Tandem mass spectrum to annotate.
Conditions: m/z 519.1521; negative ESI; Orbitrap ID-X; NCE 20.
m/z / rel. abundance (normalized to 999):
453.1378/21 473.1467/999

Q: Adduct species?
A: [M+HCOO]-
Q: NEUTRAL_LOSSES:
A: CH2O2 (formic acid from the adduct) to 473.1467
Q: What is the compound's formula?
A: C23H24F2N4O3S
Q: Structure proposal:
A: Cc1nn(-c2ccc(F)cc2)c(C)c1S(=O)(=O)N1CCC(C(=O)Nc2ccccc2F)CC1
